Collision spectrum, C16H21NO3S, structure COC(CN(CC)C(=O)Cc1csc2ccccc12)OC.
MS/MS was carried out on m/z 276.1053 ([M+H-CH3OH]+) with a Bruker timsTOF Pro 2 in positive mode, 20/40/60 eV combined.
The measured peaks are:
above 30% of base peak:
147.027 [C9H7S+] / 276.106 [C15H18NO2S+]
5-30%:
102.092 [C5H12NO+] / 103.055 / 216.085 [C13H14NS+]
below 5%:
115.055 / 173.042 / 177.037 [C10H9OS+]
